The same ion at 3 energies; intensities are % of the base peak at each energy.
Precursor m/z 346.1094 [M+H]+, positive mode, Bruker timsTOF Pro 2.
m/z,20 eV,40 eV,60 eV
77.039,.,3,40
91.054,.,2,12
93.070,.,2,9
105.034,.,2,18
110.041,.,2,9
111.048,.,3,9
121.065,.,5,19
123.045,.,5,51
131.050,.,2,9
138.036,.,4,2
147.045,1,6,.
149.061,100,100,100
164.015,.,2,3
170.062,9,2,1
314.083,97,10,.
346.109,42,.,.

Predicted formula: C18H16FNO5
2D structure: COC(=O)c1cc(NC(=O)Cc2ccc3c(c2)OCCO3)ccc1F
